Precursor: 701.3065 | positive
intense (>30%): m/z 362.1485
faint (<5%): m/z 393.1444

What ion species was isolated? [2M+Na]+. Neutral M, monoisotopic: 339.1583. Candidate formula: C19H21N3O3. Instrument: Bruker timsTOF Pro 2. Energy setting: 20 eV. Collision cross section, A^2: 259.8.
